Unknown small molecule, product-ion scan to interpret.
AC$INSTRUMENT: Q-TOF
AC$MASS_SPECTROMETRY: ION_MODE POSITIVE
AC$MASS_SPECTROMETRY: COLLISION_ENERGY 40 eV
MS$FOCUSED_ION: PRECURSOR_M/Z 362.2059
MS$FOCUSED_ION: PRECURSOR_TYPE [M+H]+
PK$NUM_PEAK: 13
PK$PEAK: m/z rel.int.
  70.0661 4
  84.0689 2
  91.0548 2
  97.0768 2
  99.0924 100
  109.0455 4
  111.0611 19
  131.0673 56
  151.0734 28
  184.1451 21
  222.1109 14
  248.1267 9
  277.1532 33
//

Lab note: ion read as [M+H]+, so M = 362.2059 - 1.0073 = 361.1986 Da.
Of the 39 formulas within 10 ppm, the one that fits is C17H26F3N3O2 (+2.5 ppm, RDBE 5).
Proposed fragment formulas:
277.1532 C13H20F3N2O+, loss of C4H7NO
248.1267 C12H17F3NO+, loss of C5H10N2O
222.1109 C10H15F3NO+, loss of C7H12N2O
184.1451 C9H18N3O+, loss of C8H9F3O
151.0734 C7H10F3+, loss of C10H17N3O2
131.0673 C7H9F2+, loss of C10H18FN3O2
99.0924 C5H11N2+, loss of C12H16F3NO2
70.0661 C4H8N+, loss of C13H19F3N2O2
Rough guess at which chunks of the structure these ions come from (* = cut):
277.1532 *CN1CCN(C(=O)C2CCCC(C(F)(F)F)C2)CC1
248.1267 *CCN(CC*)C(=O)C1CCCC(C(F)(F)F)C1
184.1451 *N1CCN(CC(=O)NCC=C)CC1
151.0734 *C1CCCC(C(F)(F)F)C1
Identity: N-(prop-2-en-1-yl)-2-{4-[3-(trifluoromethyl)cyclohexanecarbonyl]piperazin-1-yl}acetamide, C17H26F3N3O2, structure C1CCC(C(F)(F)F)CC1C(=O)N1CCN(CC(=O)NCC=C)CC1.
